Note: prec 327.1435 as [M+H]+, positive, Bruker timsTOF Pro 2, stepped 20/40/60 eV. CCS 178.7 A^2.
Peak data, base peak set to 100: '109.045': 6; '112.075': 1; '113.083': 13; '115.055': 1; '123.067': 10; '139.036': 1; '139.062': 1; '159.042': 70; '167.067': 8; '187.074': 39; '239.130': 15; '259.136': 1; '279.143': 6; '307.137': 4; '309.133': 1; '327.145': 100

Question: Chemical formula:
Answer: C15H17F3N4O
Question: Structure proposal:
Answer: Cc1nc(NC(=O)C(C)(C)c2cccc(C(F)(F)F)c2)nn1C
